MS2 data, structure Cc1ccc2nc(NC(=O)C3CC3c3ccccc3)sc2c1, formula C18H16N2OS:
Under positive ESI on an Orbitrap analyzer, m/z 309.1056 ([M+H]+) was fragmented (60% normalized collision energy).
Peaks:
strong (>30%): 165.048 [C8H9N2S+]
medium (5-30%): 115.054 [C9H7+] 117.070 [C9H9+] 145.064 [C10H9O+] 155.060
weak (<5%): 91.054 [C7H7+] 123.026 127.054 [C10H7+] 138.037 150.024 [C7H6N2S+]
